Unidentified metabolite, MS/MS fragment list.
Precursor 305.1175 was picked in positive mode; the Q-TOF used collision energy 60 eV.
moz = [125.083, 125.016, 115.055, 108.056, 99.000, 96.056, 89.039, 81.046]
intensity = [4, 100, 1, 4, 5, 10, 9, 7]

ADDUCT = [M+H]+
FORMULA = C15H17ClN4O
SMILES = CC(Cc1ccccc1Cl)C(=O)NCc1nccc(N)n1
